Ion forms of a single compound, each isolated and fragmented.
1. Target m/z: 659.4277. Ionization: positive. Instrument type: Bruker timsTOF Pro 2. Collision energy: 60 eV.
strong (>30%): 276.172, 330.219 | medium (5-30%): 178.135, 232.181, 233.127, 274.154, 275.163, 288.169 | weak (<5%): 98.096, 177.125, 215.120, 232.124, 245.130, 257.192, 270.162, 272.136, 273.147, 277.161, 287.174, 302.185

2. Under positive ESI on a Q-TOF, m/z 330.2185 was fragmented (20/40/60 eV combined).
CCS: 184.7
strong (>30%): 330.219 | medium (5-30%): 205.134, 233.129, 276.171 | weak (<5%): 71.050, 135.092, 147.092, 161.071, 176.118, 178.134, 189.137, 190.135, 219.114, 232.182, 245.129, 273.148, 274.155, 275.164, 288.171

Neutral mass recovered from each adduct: 329.2102 from 659.4277 as [2M+H]+; 329.2112 from 330.2185 as [M+H]+.
Formula	C19H27N3O2
Fragments	from the [M+H]+ precursor, 276.171 C15H22N3O2+, 233.129 C13H17N2O2+, 205.134 C12H17N2O+, 178.134 C10H16N3+, 135.092 C8H11N2+
Smiles	c1(NC(=O)C2CCCO2)cccc(N2CCN(CC3CC3)CC2)c1
